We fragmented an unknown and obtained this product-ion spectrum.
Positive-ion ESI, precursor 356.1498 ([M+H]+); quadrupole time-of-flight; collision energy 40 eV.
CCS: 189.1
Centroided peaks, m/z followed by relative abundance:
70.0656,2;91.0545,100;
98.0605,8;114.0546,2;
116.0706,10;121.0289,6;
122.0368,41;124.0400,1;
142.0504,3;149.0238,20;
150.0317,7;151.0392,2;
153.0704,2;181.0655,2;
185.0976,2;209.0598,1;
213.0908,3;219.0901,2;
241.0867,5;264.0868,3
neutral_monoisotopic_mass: 355.1420. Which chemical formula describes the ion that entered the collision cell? C20H22NO5+. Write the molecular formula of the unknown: C20H21NO5. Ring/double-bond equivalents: 11. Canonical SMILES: COc1cc(C(=O)N2CCC(C(=O)O)C2)ccc1OCc1ccccc1.
